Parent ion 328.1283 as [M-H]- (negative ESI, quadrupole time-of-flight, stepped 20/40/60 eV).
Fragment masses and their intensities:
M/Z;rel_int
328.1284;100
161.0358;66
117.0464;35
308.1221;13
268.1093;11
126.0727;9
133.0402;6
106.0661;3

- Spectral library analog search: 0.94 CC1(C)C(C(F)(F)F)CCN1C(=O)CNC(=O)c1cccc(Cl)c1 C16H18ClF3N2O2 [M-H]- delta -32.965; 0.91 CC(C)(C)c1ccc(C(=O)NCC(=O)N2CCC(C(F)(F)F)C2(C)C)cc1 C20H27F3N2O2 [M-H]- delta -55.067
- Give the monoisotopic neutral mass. 329.1351
- Possible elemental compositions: C15H18F3N3O2 (+1.4 ppm), C12H28ClN3OS2 (-2.0 ppm), C13H29ClNO2PS (+3.2 ppm), C13H26ClFNO3P (+10.0 ppm); 48 CHNOPSFCl formulas within 10 ppm
- Determine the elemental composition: C15H18F3N3O2
- SMILES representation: c1ccncc1C(=O)NCC(=O)N1CCC(C(F)(F)F)C1(C)C
